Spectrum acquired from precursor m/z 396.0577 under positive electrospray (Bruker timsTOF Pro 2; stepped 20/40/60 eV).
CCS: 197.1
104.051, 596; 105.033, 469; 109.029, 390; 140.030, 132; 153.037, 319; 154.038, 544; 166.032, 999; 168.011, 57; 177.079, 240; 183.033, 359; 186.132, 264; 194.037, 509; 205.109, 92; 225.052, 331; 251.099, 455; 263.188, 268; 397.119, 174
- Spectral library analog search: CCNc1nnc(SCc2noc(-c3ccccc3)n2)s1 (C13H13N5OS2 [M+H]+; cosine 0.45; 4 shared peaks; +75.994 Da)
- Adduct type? [M+H]+
- Monoisotopic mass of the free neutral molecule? 395.0497
- Based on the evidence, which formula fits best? C17H17NO6S2
- Annotated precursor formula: C17H18NO6S2+
- Peak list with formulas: 166.032 C8H8NOS+; 153.037 C8H9OS+; 140.030 C7H8OS+; 109.029 C6H5O2+; 105.033 C7H5O+
- Assigned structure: CSc1cc(C(=O)O)ccc1NS(=O)(=O)c1ccc2c(c1)OCCCO2
